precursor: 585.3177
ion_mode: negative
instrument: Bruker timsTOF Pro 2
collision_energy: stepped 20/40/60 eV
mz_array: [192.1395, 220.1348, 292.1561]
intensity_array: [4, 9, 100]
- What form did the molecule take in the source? [2M-H]-
- Monoisotopic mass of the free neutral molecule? 293.1627
- Which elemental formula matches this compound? C16H23NO4
- Product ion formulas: 292.1561 C16H22NO4-, 220.1348 C13H18NO2-, 192.1395 C12H18NO-
- Canonical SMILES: O=C(O)C1CC(O)CN1C(=O)C12CC3CC(CC(C3)C1)C2
